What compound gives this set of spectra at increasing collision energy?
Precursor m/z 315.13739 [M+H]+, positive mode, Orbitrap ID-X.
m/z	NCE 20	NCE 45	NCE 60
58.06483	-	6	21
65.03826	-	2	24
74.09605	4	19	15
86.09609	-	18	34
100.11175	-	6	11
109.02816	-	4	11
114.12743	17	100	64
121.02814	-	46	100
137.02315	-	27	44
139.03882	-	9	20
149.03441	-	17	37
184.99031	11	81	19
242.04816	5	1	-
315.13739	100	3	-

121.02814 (C7H5O2+) becomes the base peak at high energy, while 315.13739 (C14H23N2O4S+) holds that role at low energy.
Formula: C14H22N2O4S
Smiles: CCN(CC)C(C)CNS(=O)(=O)c1ccc2c(c1)OCO2
